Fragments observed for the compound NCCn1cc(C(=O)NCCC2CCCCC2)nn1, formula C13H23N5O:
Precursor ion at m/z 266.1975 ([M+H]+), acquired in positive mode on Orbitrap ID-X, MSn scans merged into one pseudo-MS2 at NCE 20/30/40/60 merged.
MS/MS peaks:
TALL (30-100%) at m/z 111.0551, 44.0494.
MEDIUM (5-30%) at m/z 128.1433, 69.0697, 83.0601, 68.0130, 71.0601, 266.1982.
